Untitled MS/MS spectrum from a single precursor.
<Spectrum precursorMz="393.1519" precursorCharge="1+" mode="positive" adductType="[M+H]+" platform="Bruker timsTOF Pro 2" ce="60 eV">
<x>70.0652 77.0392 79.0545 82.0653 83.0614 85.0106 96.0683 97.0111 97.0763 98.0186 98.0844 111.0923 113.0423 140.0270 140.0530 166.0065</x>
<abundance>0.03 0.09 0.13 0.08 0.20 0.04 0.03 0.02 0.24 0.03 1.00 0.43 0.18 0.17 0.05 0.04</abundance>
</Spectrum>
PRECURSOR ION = C19H26ClN4OS+
FRAGMENTS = 111.0923 C6H11N2+; 98.0844 C5H10N2+; 97.0763 C5H9N2+
DIAGNOSTIC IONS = 77.0392 = phenyl
FORMULA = C19H25ClN4OS
SMILES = CC(C)c1cnc(CN2CCN(CC(=O)Nc3ccccc3Cl)CC2)s1
NAME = N-(2-chlorophenyl)-2-(4-{[5-(propan-2-yl)-1,3-thiazol-2-yl]methyl}piperazin-1-yl)acetamide
